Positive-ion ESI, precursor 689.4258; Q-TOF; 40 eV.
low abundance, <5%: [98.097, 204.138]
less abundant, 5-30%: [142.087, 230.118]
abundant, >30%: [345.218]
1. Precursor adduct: [2M+H]+
2. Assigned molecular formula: C20H28N2O3
3. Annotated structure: CCCn1c(C)c(C(=O)N2CCC(C)C(O)C2)c2cc(OC)ccc21
